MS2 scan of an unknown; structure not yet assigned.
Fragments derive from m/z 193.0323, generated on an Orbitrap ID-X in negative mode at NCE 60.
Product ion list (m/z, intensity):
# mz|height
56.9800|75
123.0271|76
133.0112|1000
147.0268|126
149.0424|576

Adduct [M-H]- -> M = 193.0323 + 1.0073 = 194.0396 Da
The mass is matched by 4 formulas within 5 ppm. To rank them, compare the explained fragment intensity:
C10H10O2S -3.0 ppm, 100%
C5H11ClN4S +1.5 ppm, 4%
C7H8F2O4 +2.6 ppm, 0%
C8H4F2N4 -4.3 ppm, 0%
Unlike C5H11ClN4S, C10H10O2S can explain m/z 133.0112, namely as C8H5S-.
Formula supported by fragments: C10H10O2S, -3.0 ppm, RDBE 6.
Sub-formulas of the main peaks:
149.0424 C9H9S-, loss of carbon dioxide (CO2)
147.0268 C9H7S-, loss of formic acid (or H2O + CO) (CH2O2)
133.0112 C8H5S-, loss of C2H4O2
123.0271 C7H7S-, loss of C3H2O2
56.9800 C2HS-, loss of C8H8O2
Suggested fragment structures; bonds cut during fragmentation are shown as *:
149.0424 *C1CCSc2ccccc21
147.0268 *C1CCSc2ccccc21
133.0112 *CCSc1ccccc1*
123.0271 *CSc1ccccc1*
What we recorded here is Thiochroman-4-carboxylic Acid, with formula C10H10O2S and SMILES O=C(O)C1CCSc2ccccc21.
Note: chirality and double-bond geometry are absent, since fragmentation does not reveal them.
